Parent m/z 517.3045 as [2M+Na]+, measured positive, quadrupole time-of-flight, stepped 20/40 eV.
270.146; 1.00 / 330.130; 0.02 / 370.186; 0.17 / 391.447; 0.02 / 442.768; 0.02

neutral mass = 247.1572
formula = C15H21NO2
